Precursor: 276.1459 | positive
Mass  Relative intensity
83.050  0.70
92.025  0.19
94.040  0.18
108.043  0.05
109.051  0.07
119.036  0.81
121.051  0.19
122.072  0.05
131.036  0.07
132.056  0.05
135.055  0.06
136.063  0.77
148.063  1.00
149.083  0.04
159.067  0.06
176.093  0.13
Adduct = [M+H]+
Candidate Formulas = C13H17N5O2 (+1.4 ppm), C13H25NOS2 (+3.2 ppm), C11H22N3O3P (-4.6 ppm), C12H22ClN3O2 (-5.2 ppm), C12H21NO6 (+6.3 ppm); 11 CHNOPSFCl formulas within 10 ppm
Formula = C13H17N5O2
Diagnostic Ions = 136.063 = protonated adenine
Name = 3-(6-amino-9H-purin-9-yl)propyl 2-methylcyclopropane-1-carboxylate
Smiles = CC1CC1C(=O)OCCCn1cnc2c(N)ncnc21
Instrument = Bruker timsTOF Pro 2
Collision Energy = 60 eV
Ccs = 166.1
